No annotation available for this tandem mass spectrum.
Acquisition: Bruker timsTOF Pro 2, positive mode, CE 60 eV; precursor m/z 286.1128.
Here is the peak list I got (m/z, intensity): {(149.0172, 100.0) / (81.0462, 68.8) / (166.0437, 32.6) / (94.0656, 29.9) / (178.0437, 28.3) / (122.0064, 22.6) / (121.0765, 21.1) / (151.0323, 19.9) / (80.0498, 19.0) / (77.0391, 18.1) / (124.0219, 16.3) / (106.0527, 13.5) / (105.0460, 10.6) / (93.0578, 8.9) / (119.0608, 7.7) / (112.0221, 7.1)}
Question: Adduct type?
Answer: [M+H]+
Question: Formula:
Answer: C14H15N5S
Question: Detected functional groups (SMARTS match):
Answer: aniline nitrogen, pyrrolidine, thiophene, pyrazole, pyrimidine
Question: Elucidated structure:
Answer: Cc1csc2ncnc(N3CCCC3c3ccn[nH]3)c12
